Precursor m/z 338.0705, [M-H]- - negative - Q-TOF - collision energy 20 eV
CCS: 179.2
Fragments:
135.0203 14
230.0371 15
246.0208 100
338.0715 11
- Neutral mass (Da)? 339.0775
- What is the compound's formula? C18H14ClN3O2
- Propose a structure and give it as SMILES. O=C(Nc1ncccc1OCc1ccncc1)c1ccc(Cl)cc1
- What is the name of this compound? 4-chloro-N-{3-[(pyridin-4-yl)methoxy]pyridin-2-yl}benzamide
